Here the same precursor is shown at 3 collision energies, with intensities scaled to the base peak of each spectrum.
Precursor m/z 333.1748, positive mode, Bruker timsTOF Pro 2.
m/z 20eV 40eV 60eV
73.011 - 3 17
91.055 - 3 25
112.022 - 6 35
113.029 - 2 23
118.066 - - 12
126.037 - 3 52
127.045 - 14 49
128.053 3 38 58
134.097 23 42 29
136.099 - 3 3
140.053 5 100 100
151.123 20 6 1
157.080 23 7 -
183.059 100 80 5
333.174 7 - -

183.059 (C8H11N2OS+) dominates at low energy and 140.053 (C7H10NS+) at high energy.
1. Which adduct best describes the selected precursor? [M+H]+
2. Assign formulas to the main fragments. 183.059 C8H11N2OS+; 157.080 C7H13N2S+; 151.123 C9H15N2+; 140.053 C7H10NS+; 134.097 C9H12N+; 128.053 C6H10NS+; 127.045 C6H9NS+; 126.037 C6H8NS+
3. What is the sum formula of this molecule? C17H24N4OS
4. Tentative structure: c1c(CNC(=O)NCC(C)c2nc(C)cs2)cccc1N(C)C
5. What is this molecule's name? 1-{[3-(dimethylamino)phenyl]methyl}-3-[2-(4-methyl-1,3-thiazol-2-yl)propyl]urea
